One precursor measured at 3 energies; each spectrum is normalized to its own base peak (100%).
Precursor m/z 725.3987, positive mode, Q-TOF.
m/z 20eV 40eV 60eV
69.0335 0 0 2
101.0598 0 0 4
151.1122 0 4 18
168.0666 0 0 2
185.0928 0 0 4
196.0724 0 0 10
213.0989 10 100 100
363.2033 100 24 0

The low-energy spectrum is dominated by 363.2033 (C18H27N4O4+), the high-energy spectrum by 213.0989 (C8H13N4O3+).
Adduct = [2M+H]+
Formula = C18H26N4O4
Smiles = COC1COCC1n1cc(C(=O)NC23CC4CC(CC(O)(C4)C2)C3)nn1
